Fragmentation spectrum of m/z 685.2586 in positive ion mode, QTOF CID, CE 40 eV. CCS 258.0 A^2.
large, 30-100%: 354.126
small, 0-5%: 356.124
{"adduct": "[2M+Na]+", "formula": "C17H21N3O2S"}
